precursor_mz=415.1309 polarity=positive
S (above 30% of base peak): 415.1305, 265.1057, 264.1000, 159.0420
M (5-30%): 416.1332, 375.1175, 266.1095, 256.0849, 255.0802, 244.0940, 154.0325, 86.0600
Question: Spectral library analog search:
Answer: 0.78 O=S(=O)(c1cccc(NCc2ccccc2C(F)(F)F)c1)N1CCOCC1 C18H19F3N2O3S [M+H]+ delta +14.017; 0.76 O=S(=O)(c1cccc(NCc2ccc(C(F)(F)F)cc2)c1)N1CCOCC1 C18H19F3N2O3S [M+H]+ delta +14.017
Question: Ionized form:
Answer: [M+H]+
Question: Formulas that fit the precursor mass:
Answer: C20H25F2O3PS (+1.5 ppm), C19H24FO7P (-1.8 ppm), C19H21F3N2O3S (+2.7 ppm), C13H20ClN10O2P (+9.5 ppm); 218 CHNOPSFCl formulas within 10 ppm
Question: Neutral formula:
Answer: C19H21F3N2O3S
Question: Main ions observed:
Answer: 375.1175 C19H20FN2O3S+; 264.1000 C15H13F3N+; 159.0420 C8H6F3+; 154.0325 C7H8NOS+; 86.0600 C4H8NO+
Question: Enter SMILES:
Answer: Cc1ccc(NCc2ccccc2C(F)(F)F)cc1S(=O)(=O)N1CCOCC1
Question: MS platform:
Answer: Bruker timsTOF Pro 2
Question: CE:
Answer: 20 eV
Question: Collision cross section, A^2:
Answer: 193.0
